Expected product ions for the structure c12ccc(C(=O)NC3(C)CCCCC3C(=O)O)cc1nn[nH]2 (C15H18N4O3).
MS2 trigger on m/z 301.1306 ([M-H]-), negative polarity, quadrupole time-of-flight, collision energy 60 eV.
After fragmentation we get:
90.0358 (100), 115.0307 (29), 117.0326 (3), 118.0413 (81, C6H4N3-), 143.0373 (19, C7H3N4-), 156.1034 (12, C8H14NO2-), 161.0478 (47, C7H5N4O-)
